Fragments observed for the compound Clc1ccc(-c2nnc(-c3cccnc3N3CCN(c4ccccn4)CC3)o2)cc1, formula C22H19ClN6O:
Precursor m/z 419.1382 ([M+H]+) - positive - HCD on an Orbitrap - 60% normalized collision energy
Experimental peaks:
strong (>30%): 120.0555 [C6H6N3+] 121.0759 [C7H9N2+] 134.0712 [C7H8N3+] 162.0661
medium (5-30%): 96.0443 135.0552 136.0505 138.9944 147.0916 [C9H11N2+] 165.0658 299.0694 [C15H12ClN4O+]
weak (<5%): 144.0556
